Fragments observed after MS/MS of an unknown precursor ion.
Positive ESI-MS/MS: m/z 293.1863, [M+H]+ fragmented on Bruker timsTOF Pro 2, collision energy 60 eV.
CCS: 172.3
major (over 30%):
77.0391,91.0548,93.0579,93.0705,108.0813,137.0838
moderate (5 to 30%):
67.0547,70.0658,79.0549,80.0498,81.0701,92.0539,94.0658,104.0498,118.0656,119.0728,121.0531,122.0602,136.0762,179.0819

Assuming [M+H]+, what neutral mass results? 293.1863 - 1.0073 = 292.1790 Da.
Q: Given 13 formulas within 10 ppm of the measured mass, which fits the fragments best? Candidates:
C16H24N2O3 +1.1 ppm, 97%
C9H24N8OS -1.2 ppm, 51%
C10H25N6O2P +4.7 ppm, 49%
C14H21FN6 -7.4 ppm, 71%
C16H24N2O3 explains m/z 179.0819 as C9H11N2O2+, a fragment for which C14H21FN6 has no subformula.
Record: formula C16H24N2O3; mass accuracy +1.1 ppm; RDBE 6; chosen by fragment support.
Assigned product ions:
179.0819 C9H11N2O2+, loss of C7H14O
137.0838 C8H11NO+, loss of C8H14NO2
136.0762 C8H10NO+, loss of C8H15NO2
108.0813 C7H10N+, loss of C9H15NO3
93.0705 C7H9+, loss of C9H16N2O3
93.0579 C6H7N+, loss of C10H18NO3
79.0549 C6H7+, loss of C10H18N2O3
Likely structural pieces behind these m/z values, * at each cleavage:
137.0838 *c1cc(O)nc(C(C)C)c1
136.0762 *c1cc(O)nc(C(C)C)c1
This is 2-hydroxy-N-methyl-N-[(oxan-3-yl)methyl]-6-(propan-2-yl)pyridine-4-carboxamide (C16H24N2O3): CC(C)c1cc(C(=O)N(C)CC2CCCOC2)cc(O)n1
WARNING: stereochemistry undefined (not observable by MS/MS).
